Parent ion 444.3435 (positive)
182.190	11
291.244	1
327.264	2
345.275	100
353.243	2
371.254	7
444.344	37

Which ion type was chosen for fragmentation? [M+H]+. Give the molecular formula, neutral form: C23H45N3O5. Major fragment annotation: 371.254 C19H35N2O5+, 345.275 C18H37N2O4+, 182.190 C12H24N+. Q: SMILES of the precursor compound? CC(C)(C)NC(=O)N(CCCCCCN1CC(O)C(O)C(O)C1CO)C1CCCCC1. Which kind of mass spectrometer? Orbitrap ID-X. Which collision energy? 20% (normalized).
